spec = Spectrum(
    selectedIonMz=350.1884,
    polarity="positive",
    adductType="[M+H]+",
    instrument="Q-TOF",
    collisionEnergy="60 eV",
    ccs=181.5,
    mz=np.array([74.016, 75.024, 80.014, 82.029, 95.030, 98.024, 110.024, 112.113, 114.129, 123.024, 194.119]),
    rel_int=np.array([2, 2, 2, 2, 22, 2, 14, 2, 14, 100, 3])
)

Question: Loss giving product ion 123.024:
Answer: C11H21N3O2
Question: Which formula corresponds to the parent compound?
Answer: C18H24FN3O3
Question: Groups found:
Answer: amide; benzene ring; aryl fluoride
Question: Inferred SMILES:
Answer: CC1CCCN(C(=O)C(CC(N)=O)NC(=O)c2ccccc2F)CC1
Question: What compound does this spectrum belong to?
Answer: 3-[(2-fluorophenyl)formamido]-4-(4-methylazepan-1-yl)-4-oxobutanamide
